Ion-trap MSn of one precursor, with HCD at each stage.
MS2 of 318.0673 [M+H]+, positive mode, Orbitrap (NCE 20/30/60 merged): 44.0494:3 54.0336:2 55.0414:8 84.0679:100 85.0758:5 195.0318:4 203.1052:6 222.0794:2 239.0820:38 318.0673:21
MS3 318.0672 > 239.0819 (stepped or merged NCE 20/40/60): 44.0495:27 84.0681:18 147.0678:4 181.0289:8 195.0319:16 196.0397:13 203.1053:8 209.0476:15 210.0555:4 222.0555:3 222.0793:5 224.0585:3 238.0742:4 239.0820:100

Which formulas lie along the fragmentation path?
C12H17ClN3O3S+ -(CH3O2S)-> C11H14ClN3O+
Question: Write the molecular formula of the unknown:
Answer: C12H16ClN3O3S
Question: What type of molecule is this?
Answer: Benzene and substituted derivatives / Sulfanilides
Question: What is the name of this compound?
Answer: Dabuzalgron
Question: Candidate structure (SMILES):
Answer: C1CNC(COc2ccc(Cl)c(NS(C)(=O)=O)c2C)=N1
